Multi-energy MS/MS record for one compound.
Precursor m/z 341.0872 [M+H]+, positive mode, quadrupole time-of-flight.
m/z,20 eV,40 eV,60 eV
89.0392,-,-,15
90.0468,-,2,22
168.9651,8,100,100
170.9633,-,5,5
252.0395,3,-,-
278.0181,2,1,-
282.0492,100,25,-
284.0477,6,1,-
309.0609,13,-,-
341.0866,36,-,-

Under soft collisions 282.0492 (C13H17BrNO+) leads; under hard collisions 168.9651 (C7H6Br+) leads.
fragments: 309.0609 C14H18BrN2O+; 282.0492 C13H17BrNO+; 168.9651 C7H6Br+; 90.0468 C7H6+; 89.0392 C7H5+
formula: C15H21BrN2O2
smiles: CNC(=O)C1(COC)CCCN1Cc1ccccc1Br
